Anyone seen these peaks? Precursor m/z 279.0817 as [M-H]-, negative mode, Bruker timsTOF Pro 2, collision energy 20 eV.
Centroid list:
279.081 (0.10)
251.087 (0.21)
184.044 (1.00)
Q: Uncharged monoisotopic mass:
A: 280.0882
Q: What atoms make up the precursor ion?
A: C13H15N2O3S-
Q: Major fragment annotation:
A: 251.087 C12H15N2O2S-, 184.044 C8H10NO2S-
Q: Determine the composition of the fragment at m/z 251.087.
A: C12H15N2O2S-
Q: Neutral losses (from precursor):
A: CO (carbon monoxide) to 251.087
Q: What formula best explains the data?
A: C13H16N2O3S
Q: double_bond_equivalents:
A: 7
Q: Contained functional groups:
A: sulfonamide; benzene ring
Q: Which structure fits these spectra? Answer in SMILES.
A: CCc1cccc(S(=O)(=O)NCCc2cnoc2)c1
Q: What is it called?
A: 3-ethyl-N-[2-(1,2-oxazol-4-yl)ethyl]benzene-1-sulfonamide
